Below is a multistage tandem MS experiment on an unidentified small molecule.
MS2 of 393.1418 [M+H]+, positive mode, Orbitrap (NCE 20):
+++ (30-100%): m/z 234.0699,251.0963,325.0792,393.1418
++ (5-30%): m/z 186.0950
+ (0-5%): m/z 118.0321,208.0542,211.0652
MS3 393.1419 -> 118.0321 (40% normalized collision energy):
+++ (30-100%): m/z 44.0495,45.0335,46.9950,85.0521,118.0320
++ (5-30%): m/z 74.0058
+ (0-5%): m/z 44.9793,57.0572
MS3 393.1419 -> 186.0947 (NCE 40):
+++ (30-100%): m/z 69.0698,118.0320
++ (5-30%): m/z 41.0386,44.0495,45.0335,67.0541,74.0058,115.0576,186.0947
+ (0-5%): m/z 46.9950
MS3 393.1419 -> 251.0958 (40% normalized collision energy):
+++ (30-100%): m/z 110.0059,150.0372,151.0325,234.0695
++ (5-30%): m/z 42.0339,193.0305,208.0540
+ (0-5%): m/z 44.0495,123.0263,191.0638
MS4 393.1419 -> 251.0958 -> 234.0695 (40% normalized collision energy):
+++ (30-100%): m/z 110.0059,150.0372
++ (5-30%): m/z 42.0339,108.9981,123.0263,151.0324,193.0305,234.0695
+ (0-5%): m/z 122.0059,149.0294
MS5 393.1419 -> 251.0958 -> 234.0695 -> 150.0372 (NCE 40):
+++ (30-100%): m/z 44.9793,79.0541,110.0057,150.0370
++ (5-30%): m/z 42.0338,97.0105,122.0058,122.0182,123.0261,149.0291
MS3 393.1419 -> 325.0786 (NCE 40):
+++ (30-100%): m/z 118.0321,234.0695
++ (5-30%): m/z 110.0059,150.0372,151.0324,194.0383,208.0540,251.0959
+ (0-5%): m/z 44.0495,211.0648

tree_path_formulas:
C18H25N4O2S2+ -(C14H17N3OS)-> C4H8NOS+
C18H25N4O2S2+ -(C9H9N3OS)-> C9H16NOS+
C18H25N4O2S2+ -(C7H10OS)-> C11H15N4OS+ -(H3N)-> C11H12N3OS+
C18H25N4O2S2+ -(C5H8)-> C13H17N4O2S2+
Give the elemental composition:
C18H24N4O2S2
Molecular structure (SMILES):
O=C(CSC1CCCC1)NCCn1nc(-c2cccs2)n(C2CC2)c1=O
